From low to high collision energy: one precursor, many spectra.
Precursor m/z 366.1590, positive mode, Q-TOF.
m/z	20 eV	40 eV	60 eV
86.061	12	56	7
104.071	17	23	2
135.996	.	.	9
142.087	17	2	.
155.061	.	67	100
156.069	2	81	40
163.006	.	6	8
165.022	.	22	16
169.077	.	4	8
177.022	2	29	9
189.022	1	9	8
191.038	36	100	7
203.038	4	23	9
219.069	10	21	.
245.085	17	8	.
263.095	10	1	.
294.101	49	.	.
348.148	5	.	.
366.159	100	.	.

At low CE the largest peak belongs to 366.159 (C18H25ClN3O3+); by high CE, 155.061 (C10H7N2+) is largest.
Ion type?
[M+H]+
Annotated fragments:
294.101 C14H17ClN3O2+, 245.085 C14H14ClN2+, 219.069 C12H12ClN2+, 203.038 C11H8ClN2+, 191.038 C10H8ClN2+, 177.022 C9H6ClN2+, 165.022 C8H6ClN2+, 156.069 C10H8N2+
Which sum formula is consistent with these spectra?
C18H24ClN3O3
Any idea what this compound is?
2-{[4-(3-chloro-4-cyanophenyl)-6,6-dimethylmorpholin-2-yl]methoxy}-N,N-dimethylacetamide
Structure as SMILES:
CN(C)C(=O)COCC1CN(c2ccc(C#N)c(Cl)c2)CC(C)(C)O1
